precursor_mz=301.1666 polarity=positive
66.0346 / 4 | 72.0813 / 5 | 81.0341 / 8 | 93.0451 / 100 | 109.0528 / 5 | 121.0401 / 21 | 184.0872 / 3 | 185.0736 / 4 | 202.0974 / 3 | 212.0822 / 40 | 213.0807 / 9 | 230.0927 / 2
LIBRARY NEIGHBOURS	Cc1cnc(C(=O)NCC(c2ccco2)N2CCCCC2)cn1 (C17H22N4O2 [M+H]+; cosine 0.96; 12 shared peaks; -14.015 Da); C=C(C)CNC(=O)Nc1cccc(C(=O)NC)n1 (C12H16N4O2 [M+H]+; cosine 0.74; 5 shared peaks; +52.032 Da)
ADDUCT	[M+H]+
NEUTRAL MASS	300.1586
FORMULA	C16H20N4O2
FRAGMENTS	212.0822 C12H10N3O+, 121.0401 C6H5N2O+, 93.0451 C5H5N2+
SMILES	Cc1cnc(C(=O)NCC(c2ccco2)N2CCCC2)cn1
NAME	N-[2-(furan-2-yl)-2-(pyrrolidin-1-yl)ethyl]-5-methylpyrazine-2-carboxamide
INSTRUMENT	Bruker timsTOF Pro 2
COLLISION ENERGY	40 eV
CCS	170.2
